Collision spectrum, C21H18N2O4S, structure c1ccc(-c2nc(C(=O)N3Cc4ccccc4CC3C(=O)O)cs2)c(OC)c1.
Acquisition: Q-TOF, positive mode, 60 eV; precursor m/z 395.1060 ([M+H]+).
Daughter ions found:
high (above 30% of base peak) | 91.055 [C7H7+] / 119.050 [C8H7O+] / 133.053 [C8H7NO+] / 137.006 / 146.060 [C9H8NO+] / 175.009 [C9H5NOS+] / 190.033 [C10H8NOS+] / 218.027 [C11H8NO2S+]
